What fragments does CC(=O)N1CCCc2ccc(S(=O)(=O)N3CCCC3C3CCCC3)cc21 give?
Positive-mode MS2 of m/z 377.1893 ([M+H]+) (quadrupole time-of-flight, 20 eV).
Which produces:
377.1898 999 C20H29N2O3S+
255.0804 401
267.0802 139
238.0536 128 C11H12NO3S+
123.1174 122 C9H15+
81.0700 119 C6H9+
222.0587 113 C11H12NO2S+
174.0921 87 C11H12NO+
CCS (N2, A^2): 184.1
